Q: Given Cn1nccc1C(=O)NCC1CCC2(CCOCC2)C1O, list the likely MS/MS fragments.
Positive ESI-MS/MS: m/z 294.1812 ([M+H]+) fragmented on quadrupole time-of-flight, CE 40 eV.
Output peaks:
109.040:100[C5H5N2O+] 105.071:16[C8H9+] 83.061:14[C4H7N2+] 138.067:14[C6H8N3O+] 107.086:13[C8H11+] 91.055:12[C7H7+] 133.102:8[C10H13+] 79.055:8[C6H7+] 126.067:7[C5H8N3O+] 93.071:5[C7H9+] 121.102:3[C9H13+] 77.039:3[C6H5+] 81.070:3[C6H9+] 95.061:2
Collision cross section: 177.3
